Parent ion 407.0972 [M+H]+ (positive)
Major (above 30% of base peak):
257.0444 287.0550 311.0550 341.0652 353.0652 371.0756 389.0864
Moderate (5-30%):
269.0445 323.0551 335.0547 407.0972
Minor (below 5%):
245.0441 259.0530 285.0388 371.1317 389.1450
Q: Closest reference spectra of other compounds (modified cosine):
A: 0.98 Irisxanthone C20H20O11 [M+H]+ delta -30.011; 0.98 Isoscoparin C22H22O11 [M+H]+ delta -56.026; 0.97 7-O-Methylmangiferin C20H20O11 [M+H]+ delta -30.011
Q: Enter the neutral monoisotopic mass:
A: 406.0900
Q: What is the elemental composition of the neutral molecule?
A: C19H18O10
Q: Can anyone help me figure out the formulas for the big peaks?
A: 371.0756 C19H15O8+, 341.0652 C18H13O7+, 311.0550 C17H11O6+, 287.0550 C15H11O6+, 257.0444 C14H9O5+
Q: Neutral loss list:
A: H4O2 (two waters) to 371.0756
Q: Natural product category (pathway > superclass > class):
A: Shikimates and Phenylpropanoids; Xanthones
Q: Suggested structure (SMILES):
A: O=c1c2cc(O)ccc2oc2cc(O)c(C3OC(CO)C(O)C(O)C3O)c(O)c12
Q: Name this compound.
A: Neolancerin
Q: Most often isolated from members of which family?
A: Hypericaceae
Q: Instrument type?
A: Orbitrap ID-X
Q: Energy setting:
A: 15% (normalized)
